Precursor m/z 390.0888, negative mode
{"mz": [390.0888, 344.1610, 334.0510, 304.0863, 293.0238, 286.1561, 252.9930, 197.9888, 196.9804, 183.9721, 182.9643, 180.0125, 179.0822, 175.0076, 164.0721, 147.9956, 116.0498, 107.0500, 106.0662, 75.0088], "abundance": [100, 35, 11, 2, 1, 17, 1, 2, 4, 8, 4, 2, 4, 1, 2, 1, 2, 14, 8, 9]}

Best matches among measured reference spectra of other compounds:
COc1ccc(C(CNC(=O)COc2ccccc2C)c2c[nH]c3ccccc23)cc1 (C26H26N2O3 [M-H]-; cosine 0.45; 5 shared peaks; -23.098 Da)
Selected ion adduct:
[M-H]-
Formulas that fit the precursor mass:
C18H19Cl2N5O (-1.5 ppm), C13H16ClF2N7O3 (-2.7 ppm), C10H15F5N7O2P (+4.0 ppm), C9H17F4N9S2 (-6.1 ppm), C9H19F6N5OS2 (+6.5 ppm); 156 CHNOPSFCl formulas within 10 ppm
Which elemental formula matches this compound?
C18H19Cl2N5O
Enter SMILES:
Cn1cnnc1CC1CCN(C(=O)c2[nH]c3ccc(Cl)cc3c2Cl)CC1
Molecule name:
3,5-dichloro-2-{4-[(4-methyl-4H-1,2,4-triazol-3-yl)methyl]piperidine-1-carbonyl}-1H-indole
MS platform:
Bruker timsTOF Pro 2
Collision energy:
stepped 20/40/60 eV
Collision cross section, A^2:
201.4
